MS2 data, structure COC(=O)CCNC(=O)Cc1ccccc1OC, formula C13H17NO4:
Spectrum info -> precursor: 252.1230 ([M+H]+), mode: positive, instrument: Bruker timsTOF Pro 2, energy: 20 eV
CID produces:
- [121.0653, 100]
- [104.0711, 39]
- [220.0981, 14]
- [91.0550, 10]
- [150.0922, 6]
- [178.0872, 5]
- [252.1240, 3]
- [149.0603, 3]
CCS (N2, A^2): 156.0
